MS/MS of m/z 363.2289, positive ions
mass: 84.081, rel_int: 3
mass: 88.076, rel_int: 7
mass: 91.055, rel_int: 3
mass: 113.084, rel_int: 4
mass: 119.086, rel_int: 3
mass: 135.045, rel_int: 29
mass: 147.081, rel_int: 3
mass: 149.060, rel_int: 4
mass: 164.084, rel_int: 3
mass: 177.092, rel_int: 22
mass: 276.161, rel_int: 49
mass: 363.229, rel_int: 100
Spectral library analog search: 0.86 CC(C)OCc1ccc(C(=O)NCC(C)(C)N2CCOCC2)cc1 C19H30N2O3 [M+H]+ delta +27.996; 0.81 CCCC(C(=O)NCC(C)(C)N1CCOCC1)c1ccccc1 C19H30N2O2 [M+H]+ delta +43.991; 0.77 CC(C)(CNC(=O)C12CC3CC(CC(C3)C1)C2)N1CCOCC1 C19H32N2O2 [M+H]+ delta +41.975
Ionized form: [M+H]+
Which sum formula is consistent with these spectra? C20H30N2O4
Best-matching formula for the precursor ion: C20H31N2O4+
Annotated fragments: 276.161 C16H22NO3+, 177.092 C11H13O2+, 149.060 C9H9O2+, 147.081 C10H11O+, 135.045 C8H7O2+, 113.084 C6H11NO+, 88.076 C4H10NO+
List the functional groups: amide; tertiary amine; benzene ring; morpholine
Predicted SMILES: O1c2c(cccc2OCC(=O)NCC(C)(C)N2CCOCC2)CC1(C)C
MS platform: Bruker timsTOF Pro 2
Which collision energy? stepped 20/40/60 eV
CCS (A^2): 188.0
